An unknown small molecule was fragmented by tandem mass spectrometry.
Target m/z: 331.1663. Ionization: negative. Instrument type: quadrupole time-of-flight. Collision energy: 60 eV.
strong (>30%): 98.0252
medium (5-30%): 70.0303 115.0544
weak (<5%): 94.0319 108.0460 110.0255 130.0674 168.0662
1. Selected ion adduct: [M-H]-
2. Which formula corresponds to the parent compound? C18H24N2O4
3. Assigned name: N-[2-(hydroxymethyl)-2,3-dihydro-1H-inden-2-yl]-1-(2-methoxyethyl)-5-oxopyrrolidine-3-carboxamide
4. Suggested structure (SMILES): COCCN1CC(C(=O)NC2(CO)Cc3ccccc3C2)CC1=O
